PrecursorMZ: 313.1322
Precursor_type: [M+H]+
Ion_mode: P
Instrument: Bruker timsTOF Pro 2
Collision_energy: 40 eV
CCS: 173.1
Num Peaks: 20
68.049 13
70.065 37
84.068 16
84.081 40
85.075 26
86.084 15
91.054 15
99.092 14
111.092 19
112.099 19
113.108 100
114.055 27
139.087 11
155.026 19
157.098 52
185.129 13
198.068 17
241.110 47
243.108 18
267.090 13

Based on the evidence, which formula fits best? C15H21ClN2O3
Annotation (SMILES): CCOC(=O)N1CCN(CCOc2ccccc2Cl)CC1
